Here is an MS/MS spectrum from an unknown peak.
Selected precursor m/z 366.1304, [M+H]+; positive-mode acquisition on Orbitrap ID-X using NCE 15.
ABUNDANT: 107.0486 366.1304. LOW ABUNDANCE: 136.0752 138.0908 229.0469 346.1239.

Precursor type [M+H]+; M(neutral) = 366.1304 - 1.0073 = 365.1231 Da.
The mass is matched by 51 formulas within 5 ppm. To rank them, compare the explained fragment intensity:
C14H19ClF3N5O +0.3 ppm, 100%
C13H19F3N5O2P +0.8 ppm, 100%
C13H20FN3O8 -0.9 ppm, 100%
C19H18F3NO3 -2.1 ppm, 100%
Although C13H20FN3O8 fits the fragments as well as C19H18F3NO3 does, the formula is C19H18F3NO3 (-2.1 ppm, RDBE 10).
Explained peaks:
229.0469 C11H8F3O2+, loss of C8H11NO
107.0486 C7H7O+, loss of C12H12F3NO2
Spectrum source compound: CN(Cc1cccc(O)c1)C(=O)C1CC1c1ccccc1OC(F)(F)F, C19H18F3NO3.
